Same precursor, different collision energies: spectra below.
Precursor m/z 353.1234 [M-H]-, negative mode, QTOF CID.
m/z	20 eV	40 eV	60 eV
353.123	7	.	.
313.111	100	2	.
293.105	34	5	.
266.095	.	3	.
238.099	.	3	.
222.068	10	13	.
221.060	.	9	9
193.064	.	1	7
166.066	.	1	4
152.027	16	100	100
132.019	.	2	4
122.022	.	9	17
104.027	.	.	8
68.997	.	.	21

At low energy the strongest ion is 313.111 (C16H14FN4O2-), but at high energy 152.027 (C6H3FN3O-) outgrows it.
{"fragments": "313.111 C16H14FN4O2-; 293.105 C16H13N4O2-; 152.027 C6H3FN3O-; 68.997 CF3-", "formula": "C16H17F3N4O2", "smiles": "CCNC(=O)c1ccc(C)c(NC(=O)c2ccnn2CC(F)(F)F)c1"}
